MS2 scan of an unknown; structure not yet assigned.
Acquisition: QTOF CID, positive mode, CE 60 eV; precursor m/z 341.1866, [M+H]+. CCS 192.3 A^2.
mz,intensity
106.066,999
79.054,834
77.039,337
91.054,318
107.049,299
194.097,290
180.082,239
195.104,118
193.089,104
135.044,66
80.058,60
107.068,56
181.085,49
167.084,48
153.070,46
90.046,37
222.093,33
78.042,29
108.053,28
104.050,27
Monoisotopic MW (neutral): 340.1787. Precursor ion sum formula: C20H25N2O3+. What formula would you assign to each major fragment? 107.049 C7H7O+, 106.066 C7H8N+, 91.054 C7H7+, 79.054 C6H7+, 77.039 C6H5+. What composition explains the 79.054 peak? C6H7+. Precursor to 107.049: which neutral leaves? C13H18N2O2. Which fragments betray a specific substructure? 91.054 = benzyl/tropylium, 77.039 = phenyl. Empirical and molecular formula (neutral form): C20H24N2O3. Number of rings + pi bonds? 10. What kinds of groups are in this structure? ester, amide, aniline nitrogen, benzene ring. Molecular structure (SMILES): CCOC(=O)C(Nc1ccc(CC(=O)N(C)C)cc1)c1ccccc1.
